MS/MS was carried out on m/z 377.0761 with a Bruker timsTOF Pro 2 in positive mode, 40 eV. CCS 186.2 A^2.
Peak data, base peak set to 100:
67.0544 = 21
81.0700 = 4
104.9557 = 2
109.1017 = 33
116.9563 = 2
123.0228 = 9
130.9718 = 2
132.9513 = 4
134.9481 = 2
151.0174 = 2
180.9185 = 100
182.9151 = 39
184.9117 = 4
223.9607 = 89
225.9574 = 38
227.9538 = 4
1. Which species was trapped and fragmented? [M+H]+
2. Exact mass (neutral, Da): 376.0682
3. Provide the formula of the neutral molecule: C15H21ClN2O3S2
4. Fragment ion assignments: 223.9607 C6H7ClNO2S2+; 180.9185 C4H2ClO2S2+; 109.1017 C8H13+; 81.0700 C6H9+; 67.0544 C5H7+
5. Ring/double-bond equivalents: 6
6. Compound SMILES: CN(CC(=O)NCCC1=CCCCC1)S(=O)(=O)c1ccc(Cl)s1
